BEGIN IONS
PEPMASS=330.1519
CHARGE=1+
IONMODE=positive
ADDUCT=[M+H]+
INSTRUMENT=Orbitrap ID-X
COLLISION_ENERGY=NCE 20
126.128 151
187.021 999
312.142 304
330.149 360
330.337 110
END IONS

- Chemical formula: C19H23NO2S
- Molecule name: N-(2-cyclohexyl-2-hydroxyethyl)-4-(thiophen-3-yl)benzamide
- Inferred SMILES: O=C(NCC(O)C1CCCCC1)c1ccc(-c2ccsc2)cc1
